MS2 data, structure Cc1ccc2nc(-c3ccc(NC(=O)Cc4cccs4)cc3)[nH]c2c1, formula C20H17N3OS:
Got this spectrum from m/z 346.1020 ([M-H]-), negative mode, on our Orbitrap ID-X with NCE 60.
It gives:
1) m/z:97.011, relInt:28, id:C5H5S-
2) m/z:221.095, relInt:1000, id:C14H11N3-
3) m/z:222.103, relInt:94, id:C14H12N3-
4) m/z:248.082, relInt:244, id:C15H10N3O-
5) m/z:346.101, relInt:23, id:C20H16N3OS-
